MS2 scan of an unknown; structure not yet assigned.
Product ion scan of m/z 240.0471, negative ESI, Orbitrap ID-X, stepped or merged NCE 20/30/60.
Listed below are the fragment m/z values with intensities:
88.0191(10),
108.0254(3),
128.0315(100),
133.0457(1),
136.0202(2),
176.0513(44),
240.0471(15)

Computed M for [M-H]-: 240.0471 + 1.0073 = 241.0544
A 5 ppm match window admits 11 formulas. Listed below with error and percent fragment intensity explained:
C6H10ClF2N5O +0.8 ppm, 92%
C5H10F2N5O2P +1.5 ppm, 100%
C11H9F2NO3 -2.8 ppm, 100%
Parsimony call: C11H9F2NO3 (-2.8 ppm, RDBE 7) beats C5H10F2N5O2P, which covers the fragments equally but needs more heteroatom kinds.
Fragment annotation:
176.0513 C10H7FNO-, loss of CHFO2
128.0315 C6H4F2N-, loss of C5H4O3
108.0254 C6H3FN-, loss of C5H5FO3
88.0191 C6H2N-, loss of C5H6F2O3
Everything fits O=C(Nc1c(F)cccc1F)C1(C(=O)O)CC1, a C11H9F2NO3 molecule.
